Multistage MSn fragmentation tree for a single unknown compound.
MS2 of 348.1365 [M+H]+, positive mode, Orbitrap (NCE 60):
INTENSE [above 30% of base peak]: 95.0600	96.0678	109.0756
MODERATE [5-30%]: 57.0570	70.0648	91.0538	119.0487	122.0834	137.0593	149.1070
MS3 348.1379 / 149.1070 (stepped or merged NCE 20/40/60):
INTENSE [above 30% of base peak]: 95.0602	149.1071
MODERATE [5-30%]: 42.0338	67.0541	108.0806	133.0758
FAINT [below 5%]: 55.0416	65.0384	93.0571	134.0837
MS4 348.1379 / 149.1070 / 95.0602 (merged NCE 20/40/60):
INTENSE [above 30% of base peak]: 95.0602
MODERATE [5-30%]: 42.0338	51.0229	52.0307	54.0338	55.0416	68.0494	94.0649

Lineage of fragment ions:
C17H22N3O3S+, minus C8H9NO3S gives C9H13N2+, minus C4H6 gives C5H7N2+
formula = C17H21N3O3S
smiles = CC(=O)c1cccc(S(=O)(=O)N2CCCC(c3ccn(C)n3)C2)c1
